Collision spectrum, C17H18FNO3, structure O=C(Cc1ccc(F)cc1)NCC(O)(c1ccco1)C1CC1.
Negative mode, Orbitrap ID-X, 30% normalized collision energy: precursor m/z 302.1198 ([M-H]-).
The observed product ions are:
above 30% of base peak:
124.040 [C6H6NO2-] 234.092 302.117 [C17H17FNO3-]
5-30%:
41.998 [CNO-] 109.045 [C7H6F-] 135.024 211.063
below 5%:
81.034 [C5H5O-]
